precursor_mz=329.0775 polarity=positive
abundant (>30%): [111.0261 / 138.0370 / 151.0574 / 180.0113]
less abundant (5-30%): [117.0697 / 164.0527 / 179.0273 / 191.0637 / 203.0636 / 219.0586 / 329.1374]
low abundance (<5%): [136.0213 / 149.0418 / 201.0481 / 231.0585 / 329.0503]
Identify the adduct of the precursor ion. [M+H]+
Exact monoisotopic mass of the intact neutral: 328.0704
Chemical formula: C17H16N2OS2
Interpreted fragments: 151.0574 C9H11S+, 138.0370 C7H8NS+, 111.0261 C6H7S+
Annotated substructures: amide, benzene ring, thiophene, thiazole
Q: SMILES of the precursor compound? O=C(c1nc2ccccc2s1)N(CCc1cccs1)C1CC1
Instrument: Orbitrap ID-X
CE: NCE 30
